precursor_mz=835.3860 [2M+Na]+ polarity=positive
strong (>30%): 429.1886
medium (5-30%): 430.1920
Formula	C21H25F3N4O
Rdbe	10
Instrument	Bruker timsTOF Pro 2
Collision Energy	20/40/60 eV combined
Ccs	273.6
